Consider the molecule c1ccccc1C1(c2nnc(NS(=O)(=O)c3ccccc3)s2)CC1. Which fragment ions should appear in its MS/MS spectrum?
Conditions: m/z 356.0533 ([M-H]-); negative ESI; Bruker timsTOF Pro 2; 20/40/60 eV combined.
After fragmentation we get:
mass/charge|INTENSITY|ion
103.9689|0.07|
117.0461|0.07|
141.0018|0.08|C6H5O2S-
172.9739|0.03|
181.0082|0.91|
215.0529|0.02|
356.0538|1.00|C17H14N3O2S2-
CCS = 185.2
